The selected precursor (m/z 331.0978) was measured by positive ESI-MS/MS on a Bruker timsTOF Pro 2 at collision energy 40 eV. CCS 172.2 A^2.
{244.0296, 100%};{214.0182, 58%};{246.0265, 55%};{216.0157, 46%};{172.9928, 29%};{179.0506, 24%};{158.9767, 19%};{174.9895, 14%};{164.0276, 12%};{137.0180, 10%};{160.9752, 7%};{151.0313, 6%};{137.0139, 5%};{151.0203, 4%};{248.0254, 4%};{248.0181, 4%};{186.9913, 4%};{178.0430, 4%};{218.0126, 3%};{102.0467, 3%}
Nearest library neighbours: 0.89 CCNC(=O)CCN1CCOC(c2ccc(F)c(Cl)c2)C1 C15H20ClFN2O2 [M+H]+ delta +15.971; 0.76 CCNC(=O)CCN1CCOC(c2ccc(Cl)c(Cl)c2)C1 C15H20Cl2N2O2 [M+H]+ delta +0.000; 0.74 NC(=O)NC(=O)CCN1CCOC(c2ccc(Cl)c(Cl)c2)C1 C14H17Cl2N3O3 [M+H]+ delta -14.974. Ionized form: [M+H]+. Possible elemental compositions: C15H20Cl2N2O2 (+1.0 ppm), C19H19FS2 (-2.1 ppm), C13H15F5O4 (+4.5 ppm), C9H17F6N2O2P (-8.1 ppm), C10H17ClF6N2O (-8.6 ppm); 85 CHNOPSFCl formulas within 10 ppm. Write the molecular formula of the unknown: C15H20Cl2N2O2. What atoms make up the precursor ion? C15H21Cl2N2O2+. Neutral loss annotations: C4H9NO (morpholine) to 244.0296. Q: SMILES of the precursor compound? CN(C)C(=O)CCN1CCOC(c2ccc(Cl)c(Cl)c2)C1.
